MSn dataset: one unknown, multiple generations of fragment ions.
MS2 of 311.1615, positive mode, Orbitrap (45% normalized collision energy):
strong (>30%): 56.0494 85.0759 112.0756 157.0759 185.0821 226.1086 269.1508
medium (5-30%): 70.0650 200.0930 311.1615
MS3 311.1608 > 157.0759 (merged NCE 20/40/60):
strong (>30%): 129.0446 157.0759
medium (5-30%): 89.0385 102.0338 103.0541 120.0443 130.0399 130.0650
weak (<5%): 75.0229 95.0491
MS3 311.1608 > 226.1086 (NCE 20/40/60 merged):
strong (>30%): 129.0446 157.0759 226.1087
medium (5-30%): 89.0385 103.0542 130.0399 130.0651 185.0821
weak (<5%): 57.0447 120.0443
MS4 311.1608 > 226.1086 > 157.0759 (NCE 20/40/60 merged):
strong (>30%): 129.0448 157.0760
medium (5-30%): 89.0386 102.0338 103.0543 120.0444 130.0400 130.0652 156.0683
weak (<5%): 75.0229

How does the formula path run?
C16H19N6O+ -(C4H7NO)-> C12H12N5+
- Which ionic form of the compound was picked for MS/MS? [M+H]+
- Empirical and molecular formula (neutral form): C16H18N6O
- SMILES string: CC(=O)N1CCN(c2nn3c(C)nnc3c3ccccc23)CC1
